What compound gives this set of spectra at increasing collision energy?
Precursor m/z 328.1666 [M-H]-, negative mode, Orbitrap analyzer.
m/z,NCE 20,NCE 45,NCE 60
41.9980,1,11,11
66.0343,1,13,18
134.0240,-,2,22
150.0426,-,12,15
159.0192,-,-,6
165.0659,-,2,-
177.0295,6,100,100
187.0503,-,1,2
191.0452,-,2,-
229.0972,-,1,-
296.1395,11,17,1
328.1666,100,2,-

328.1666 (C18H22N3O3-) is most intense at low collision energy but is overtaken by 177.0295 (C8H5N2O3-) at high collision energy.
Which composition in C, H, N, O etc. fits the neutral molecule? C18H23N3O3. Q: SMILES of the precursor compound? C(=O)(Nc1cc(C(N)=O)ccc1OC)C(CC(C)C)n1cccc1.
